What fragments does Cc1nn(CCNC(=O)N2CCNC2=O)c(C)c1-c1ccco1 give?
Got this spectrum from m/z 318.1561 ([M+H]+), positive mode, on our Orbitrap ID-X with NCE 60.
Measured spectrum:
Less abundant (5–30 %): [70.029, 189.102, 131.045, 87.055, 163.086]
Abundant (> 30 %): [156.077, 44.049, 232.108]
